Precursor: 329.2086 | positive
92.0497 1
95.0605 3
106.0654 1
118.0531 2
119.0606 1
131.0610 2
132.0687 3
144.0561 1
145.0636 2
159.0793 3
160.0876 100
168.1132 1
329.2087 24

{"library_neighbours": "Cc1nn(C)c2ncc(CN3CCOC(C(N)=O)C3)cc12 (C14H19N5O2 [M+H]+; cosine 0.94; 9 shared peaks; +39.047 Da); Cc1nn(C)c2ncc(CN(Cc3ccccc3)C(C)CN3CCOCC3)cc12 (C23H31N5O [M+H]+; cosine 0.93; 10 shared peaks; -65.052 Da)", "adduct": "[M+H]+", "candidate_formulas": "C19H27F3O (-0.2 ppm), C17H24N6O (+0.5 ppm), C12H24F4N6 (+4.5 ppm), C19H33ClS (+6.6 ppm), C16H31ClF2O2 (+9.9 ppm); 26 CHNOPSFCl formulas within 10 ppm", "formula": "C17H24N6O", "groups": "tertiary amine; urea; pyridine; piperidine; pyrazole", "name": "1-[1-({1,3-dimethyl-1H-pyrazolo[3,4-b]pyridin-5-yl}methyl)piperidin-3-yl]imidazolidin-2-one", "smiles": "Cc1nn(C)c2ncc(CN3CCCC(N4CCNC4=O)C3)cc12", "instrument": "Bruker timsTOF Pro 2", "collision_energy": "20/40/60 eV combined", "ccs": "181.1"}
